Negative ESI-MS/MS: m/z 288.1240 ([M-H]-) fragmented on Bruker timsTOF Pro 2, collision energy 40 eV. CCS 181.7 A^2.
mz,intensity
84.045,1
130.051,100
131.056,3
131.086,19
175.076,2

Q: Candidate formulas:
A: C16H19NO4 (-0.5 ppm), C8H21ClFN5O3 (-1.4 ppm), C14H18F3NO2 (+8.0 ppm), C10H21F2NO6 (-8.4 ppm); 22 CHNOPSFCl formulas within 10 ppm
Q: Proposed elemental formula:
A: C16H19NO4
Q: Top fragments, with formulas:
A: 131.086 C10H11-; 130.051 C5H8NO3-
Q: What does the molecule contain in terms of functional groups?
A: carboxylic acid, amide, benzene ring, morpholine
Q: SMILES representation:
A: O=C(O)C1COCCN1C(=O)C1CCCc2ccccc21
